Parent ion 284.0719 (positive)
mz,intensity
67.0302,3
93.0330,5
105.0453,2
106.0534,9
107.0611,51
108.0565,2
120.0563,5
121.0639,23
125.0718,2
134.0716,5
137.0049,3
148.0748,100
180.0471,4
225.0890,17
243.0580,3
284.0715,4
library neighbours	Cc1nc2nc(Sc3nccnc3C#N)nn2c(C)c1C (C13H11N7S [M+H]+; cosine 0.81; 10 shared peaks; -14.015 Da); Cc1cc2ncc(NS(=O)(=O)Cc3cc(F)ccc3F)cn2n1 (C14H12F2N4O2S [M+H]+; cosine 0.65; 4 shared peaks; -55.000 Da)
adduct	[M+H]+
candidate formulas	C12H9N7S (+2.2 ppm), C19H9NO2 (+4.6 ppm), C9H7F2N7O2 (+6.0 ppm), C9H15F2N3OS2 (+7.6 ppm); 36 CHNOPSFCl formulas within 10 ppm
formula	C12H9N7S
smiles	Cc1cc(C)n2nc(Sc3nccnc3C#N)nc2n1
instrument	Bruker timsTOF Pro 2
collision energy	40 eV
ccs	162.1
